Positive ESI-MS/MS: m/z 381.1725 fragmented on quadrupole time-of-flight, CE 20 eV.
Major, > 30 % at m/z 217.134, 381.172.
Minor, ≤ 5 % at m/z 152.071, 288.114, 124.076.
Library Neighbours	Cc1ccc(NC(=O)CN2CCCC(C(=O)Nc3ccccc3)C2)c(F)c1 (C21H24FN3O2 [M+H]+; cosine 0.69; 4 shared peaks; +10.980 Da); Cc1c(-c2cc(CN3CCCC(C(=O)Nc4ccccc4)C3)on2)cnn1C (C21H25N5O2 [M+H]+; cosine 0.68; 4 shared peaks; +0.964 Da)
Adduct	[M+H]+
Neutral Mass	380.1649
Candidate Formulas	C21H21FN4O2 (+1.0 ppm), C17H26F2O7 (+1.5 ppm), C18H25FN4O2S (-7.9 ppm); 96 CHNOPSFCl formulas within 10 ppm
Formula	C21H21FN4O2
Precursor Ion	C21H22FN4O2+
Fragments	217.134 C13H17N2O+
Rdbe	13
Smiles	O=C(Nc1ccccc1)C1CCCN(Cc2nc(-c3ccc(F)cc3)no2)C1
Name	1-{[3-(4-fluorophenyl)-1,2,4-oxadiazol-5-yl]methyl}-N-phenylpiperidine-3-carboxamide
